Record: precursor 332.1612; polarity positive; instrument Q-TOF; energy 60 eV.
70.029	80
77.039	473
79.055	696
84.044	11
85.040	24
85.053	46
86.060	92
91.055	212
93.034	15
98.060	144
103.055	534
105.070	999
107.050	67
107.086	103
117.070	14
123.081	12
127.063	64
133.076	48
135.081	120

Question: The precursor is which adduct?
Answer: [M+H]+
Question: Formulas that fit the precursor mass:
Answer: C17H21N3O4 (+2.2 ppm), C20H20F3N (-2.6 ppm), C15H26NO5P (-2.8 ppm), C11H22N7O3P (+5.3 ppm); 44 CHNOPSFCl formulas within 10 ppm
Question: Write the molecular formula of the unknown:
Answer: C17H21N3O4
Question: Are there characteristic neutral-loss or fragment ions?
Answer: 107.050 = hydroxybenzyl, 91.055 = benzyl/tropylium, 77.039 = phenyl
Question: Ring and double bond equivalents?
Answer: 9
Question: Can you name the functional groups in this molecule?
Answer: amide; benzene ring; morpholine
Question: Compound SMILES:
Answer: C1COCC(c2nnc(C)o2)N1C(=O)COc1ccc(CC)cc1
